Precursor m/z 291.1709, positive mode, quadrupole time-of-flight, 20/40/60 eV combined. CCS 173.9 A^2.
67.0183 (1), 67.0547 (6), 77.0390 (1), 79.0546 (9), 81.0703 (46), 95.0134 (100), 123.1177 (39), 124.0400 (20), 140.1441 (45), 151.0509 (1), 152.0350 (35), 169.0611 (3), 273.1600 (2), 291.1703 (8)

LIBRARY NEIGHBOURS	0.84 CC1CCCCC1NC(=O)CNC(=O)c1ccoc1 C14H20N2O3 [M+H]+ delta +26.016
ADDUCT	[M+H]+
FORMULA	C16H22N2O3
FRAGMENTS	152.0350 C7H6NO3+, 140.1441 C9H18N+, 123.1177 C9H15+, 95.0134 C5H3O2+, 81.0703 C6H9+
GROUPS	amide; furan
SMILES	CC(NC(=O)CNC(=O)c1ccoc1)C1CC2CCC1C2
